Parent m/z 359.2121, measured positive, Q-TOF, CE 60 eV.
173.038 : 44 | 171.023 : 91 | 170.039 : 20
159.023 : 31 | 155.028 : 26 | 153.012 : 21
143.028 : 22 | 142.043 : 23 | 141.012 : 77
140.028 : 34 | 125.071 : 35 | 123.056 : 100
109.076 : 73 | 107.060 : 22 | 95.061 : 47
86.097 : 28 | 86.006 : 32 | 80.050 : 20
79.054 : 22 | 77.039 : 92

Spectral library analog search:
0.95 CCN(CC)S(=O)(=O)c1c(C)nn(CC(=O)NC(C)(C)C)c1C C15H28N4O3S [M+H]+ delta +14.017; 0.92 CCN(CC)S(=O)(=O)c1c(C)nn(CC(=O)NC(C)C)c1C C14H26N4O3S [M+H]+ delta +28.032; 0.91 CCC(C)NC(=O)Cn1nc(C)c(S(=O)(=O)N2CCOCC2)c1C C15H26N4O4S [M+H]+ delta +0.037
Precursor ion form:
[M+H]+
Monoisotopic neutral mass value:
358.2039
Which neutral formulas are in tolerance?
C16H30N4O3S (+2.7 ppm), C16H30F4N2S (-4.9 ppm), C13H28F2N4O5 (+5.7 ppm); 40 CHNOPSFCl formulas within 10 ppm
Formula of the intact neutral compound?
C16H30N4O3S
What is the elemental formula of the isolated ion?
C16H31N4O3S+
Substructures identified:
amide, sulfonamide, pyrazole
Structure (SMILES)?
CCN(CC)S(=O)(=O)c1c(C)nn(CC(=O)NC(C)(C)CC)c1C
